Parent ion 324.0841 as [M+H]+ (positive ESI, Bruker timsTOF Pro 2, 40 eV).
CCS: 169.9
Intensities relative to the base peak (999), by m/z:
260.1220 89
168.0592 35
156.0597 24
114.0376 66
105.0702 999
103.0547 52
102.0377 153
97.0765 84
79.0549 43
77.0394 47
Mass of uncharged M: 323.0762
Q: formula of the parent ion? C14H18N3O2S2+
Note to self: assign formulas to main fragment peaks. 105.0702 C8H9+; 103.0547 C8H7+; 79.0549 C6H7+; 77.0394 C6H5+
m/z 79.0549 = C6H7+
What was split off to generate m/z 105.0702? C6H9N3O2S2
Diagnostic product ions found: 77.0394 = phenyl
Elemental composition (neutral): C14H17N3O2S2
Sum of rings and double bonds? 8
Which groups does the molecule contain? aniline nitrogen, benzene ring, pyrrolidine
Structure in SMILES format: Cc1ccccc1CS(=O)(=O)c1nnc(N2CCCC2)s1
